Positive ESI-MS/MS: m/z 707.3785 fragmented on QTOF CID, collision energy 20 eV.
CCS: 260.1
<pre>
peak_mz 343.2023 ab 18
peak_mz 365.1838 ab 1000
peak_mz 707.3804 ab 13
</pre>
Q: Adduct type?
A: [2M+Na]+
Q: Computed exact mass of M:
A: 342.1943
Q: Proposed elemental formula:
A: C20H26N2O3
Q: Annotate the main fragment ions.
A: 365.1838 C20H26N2NaO3+
